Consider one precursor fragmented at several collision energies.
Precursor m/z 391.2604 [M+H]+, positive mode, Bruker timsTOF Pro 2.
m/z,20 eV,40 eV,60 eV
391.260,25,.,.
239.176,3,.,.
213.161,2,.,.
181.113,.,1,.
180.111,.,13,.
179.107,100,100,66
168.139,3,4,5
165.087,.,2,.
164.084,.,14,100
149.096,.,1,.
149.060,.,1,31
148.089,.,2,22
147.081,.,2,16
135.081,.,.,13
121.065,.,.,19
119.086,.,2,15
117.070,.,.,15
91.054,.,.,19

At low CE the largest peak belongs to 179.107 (C11H15O2+); by high CE, 164.084 (C10H12O2+) is largest.
1. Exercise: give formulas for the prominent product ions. 179.107 C11H15O2+, 164.084 C10H12O2+, 149.060 C9H9O2+, 148.089 C10H12O+, 147.081 C10H11O+, 135.081 C9H11O+, 121.065 C8H9O+, 119.086 C9H11+
2. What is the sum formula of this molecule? C22H34N2O4
3. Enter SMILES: COc1cc(C)c(C(C)NC(=O)CN2CCOC3(CCCCC3)C2)cc1OC
